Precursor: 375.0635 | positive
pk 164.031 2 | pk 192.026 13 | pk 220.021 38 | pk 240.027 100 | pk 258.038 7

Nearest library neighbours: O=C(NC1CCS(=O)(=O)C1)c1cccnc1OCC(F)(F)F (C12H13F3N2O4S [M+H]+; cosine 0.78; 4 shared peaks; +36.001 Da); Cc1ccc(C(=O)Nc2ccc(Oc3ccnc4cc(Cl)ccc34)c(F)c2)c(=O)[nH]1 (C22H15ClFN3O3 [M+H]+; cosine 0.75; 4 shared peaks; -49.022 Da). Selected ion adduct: [M+H]+. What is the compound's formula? C15H13F3N2O4S. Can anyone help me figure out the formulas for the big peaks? 220.021 C11H4F2NO2+; 192.026 C10H4F2NO+. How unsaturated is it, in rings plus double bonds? 9. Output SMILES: O=C(c1cc2cccc(C(F)(F)F)c2[nH]c1=O)N1CCS(=O)(=O)CC1. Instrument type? Bruker timsTOF Pro 2. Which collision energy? 40 eV.
